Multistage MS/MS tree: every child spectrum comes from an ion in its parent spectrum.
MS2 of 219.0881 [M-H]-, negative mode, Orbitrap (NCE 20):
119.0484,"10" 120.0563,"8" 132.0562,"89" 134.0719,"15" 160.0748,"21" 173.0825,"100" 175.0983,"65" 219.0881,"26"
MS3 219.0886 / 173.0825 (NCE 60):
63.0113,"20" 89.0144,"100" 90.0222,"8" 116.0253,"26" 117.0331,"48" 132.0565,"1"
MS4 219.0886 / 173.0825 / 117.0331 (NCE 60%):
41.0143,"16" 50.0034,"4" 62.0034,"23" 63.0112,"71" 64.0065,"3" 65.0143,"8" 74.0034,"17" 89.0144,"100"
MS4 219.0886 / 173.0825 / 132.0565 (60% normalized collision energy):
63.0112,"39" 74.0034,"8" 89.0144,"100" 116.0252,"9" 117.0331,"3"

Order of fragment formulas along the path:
C10H11N4O2-, minus CH2O2 gives C9H9N4-, minus C2H3N gives C7H6N3-
Q: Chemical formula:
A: C10H12N4O2
Q: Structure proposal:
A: Cc1nn(C)cc1-c1ccn(CC(=O)O)n1
